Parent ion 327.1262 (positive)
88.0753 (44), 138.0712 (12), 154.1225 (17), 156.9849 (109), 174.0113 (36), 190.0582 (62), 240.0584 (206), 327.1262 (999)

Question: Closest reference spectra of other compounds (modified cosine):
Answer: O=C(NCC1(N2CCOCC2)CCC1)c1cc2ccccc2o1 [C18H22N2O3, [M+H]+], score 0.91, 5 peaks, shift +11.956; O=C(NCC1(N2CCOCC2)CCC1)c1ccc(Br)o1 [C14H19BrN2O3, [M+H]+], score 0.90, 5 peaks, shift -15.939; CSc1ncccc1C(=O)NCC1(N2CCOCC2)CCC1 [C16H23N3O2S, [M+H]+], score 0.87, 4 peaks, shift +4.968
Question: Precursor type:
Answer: [M+H]+
Question: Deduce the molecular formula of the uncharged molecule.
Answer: C16H20ClFN2O2
Question: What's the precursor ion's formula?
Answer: C16H21ClFN2O2+
Question: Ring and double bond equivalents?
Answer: 7
Question: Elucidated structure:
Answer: O=C(NCC1(N2CCOCC2)CCC1)c1c(F)cccc1Cl
Question: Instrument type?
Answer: Orbitrap ID-X
Question: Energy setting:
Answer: NCE 20%
